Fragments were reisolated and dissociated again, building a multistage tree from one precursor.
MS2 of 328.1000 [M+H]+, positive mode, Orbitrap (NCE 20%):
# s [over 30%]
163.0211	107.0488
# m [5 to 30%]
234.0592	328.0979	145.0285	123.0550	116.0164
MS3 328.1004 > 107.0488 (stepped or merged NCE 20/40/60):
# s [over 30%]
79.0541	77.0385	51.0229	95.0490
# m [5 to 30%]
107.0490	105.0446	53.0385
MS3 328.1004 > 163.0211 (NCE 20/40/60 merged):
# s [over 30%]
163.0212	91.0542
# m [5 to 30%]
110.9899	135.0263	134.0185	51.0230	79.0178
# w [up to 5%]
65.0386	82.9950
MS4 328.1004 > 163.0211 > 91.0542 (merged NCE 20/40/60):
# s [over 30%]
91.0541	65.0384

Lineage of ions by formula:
C18H18NO3S+ -(C11H11NO2S)-> C7H7O+
C18H18NO3S+ -(C9H11NO2)-> C9H7OS+ -(C2OS)-> C7H7+
What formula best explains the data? C18H17NO3S. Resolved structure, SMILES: CC(Oc1ccccc1)C(=O)NCc1ccc(-c2ccsc2)o1.
